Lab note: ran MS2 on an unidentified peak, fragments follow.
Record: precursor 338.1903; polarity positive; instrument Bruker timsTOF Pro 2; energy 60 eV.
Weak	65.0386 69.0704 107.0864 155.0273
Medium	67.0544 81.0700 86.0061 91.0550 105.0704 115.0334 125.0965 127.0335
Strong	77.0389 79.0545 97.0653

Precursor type [M+H]+; M(neutral) = 338.1903 - 1.0073 = 337.1830 Da.
Formula: C17H27N3O2S, +1.9 ppm, RDBE 6 (one of 29 candidates at 10 ppm).
Fragment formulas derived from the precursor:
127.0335 C5H7N2S+, loss of C12H21NO2
97.0653 C6H9O+, loss of C11H19N3OS
91.0550 C7H7+, loss of C10H21N3O2S
79.0545 C6H7+, loss of C11H21N3O2S
77.0389 C6H5+, loss of C11H23N3O2S
Annotation: CCOC1CC(N(C)CC(=O)N(C)c2nccs2)C12CCCC2, C17H27N3O2S
